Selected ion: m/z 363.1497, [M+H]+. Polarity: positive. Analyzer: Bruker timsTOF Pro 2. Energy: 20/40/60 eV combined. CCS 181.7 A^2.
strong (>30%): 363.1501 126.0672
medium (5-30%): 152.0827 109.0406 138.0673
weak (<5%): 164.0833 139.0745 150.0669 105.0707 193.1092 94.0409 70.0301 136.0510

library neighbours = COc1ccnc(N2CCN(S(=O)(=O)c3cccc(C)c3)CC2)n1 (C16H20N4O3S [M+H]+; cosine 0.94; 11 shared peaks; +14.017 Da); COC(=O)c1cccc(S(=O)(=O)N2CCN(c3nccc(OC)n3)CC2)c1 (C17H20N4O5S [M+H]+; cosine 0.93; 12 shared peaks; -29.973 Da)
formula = C17H22N4O3S
fragments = 164.0833 C8H10N3O+; 152.0827 C7H10N3O+; 138.0673 C6H8N3O+; 126.0672 C5H8N3O+; 109.0406 C5H5N2O+
smiles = COc1ccnc(N2CCN(S(=O)(=O)c3cc(C)ccc3C)CC2)n1
